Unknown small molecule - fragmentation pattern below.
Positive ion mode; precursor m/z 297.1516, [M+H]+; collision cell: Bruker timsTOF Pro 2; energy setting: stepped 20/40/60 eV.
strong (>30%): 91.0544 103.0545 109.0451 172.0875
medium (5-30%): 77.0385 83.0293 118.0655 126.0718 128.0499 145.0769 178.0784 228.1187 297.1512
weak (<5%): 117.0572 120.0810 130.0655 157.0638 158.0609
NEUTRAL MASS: 296.1437
PRECURSOR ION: C17H18FN4+
FRAGMENTS: 228.1187 C15H15FN+, 172.0875 C10H10N3+, 109.0451 C7H6F+, 103.0545 C8H7+, 91.0544 C7H7+
DIAGNOSTIC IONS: 109.0451 = fluorobenzyl; 91.0544 = benzyl/tropylium; 77.0385 = phenyl
FORMULA: C17H17FN4
RDBE: 11
GROUPS: secondary amine, benzene ring, aryl fluoride
SMILES: Fc1ccccc1CNC(Cn1cncn1)c1ccccc1
